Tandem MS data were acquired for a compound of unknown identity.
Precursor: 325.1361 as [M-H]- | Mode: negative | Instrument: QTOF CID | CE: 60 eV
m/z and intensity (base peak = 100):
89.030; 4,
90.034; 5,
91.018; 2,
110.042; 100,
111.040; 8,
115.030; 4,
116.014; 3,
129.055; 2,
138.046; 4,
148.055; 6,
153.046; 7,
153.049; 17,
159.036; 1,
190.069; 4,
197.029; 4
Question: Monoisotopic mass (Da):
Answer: 326.1431
Question: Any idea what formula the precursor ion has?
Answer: C19H18FN2O2-
Question: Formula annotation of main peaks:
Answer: 190.069 C11H9FNO-; 110.042 C6H5FN-; 90.034 C6H4N-
Question: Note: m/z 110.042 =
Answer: C6H5FN-
Question: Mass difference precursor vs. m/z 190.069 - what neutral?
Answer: C8H9NO
Question: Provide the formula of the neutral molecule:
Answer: C19H19FN2O2
Question: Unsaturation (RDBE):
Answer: 11
Question: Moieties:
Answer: amide, benzene ring, aryl fluoride
Question: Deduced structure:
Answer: NC(=O)c1cc(NC(=O)C(Cc2ccccc2)C2CC2)ccc1F
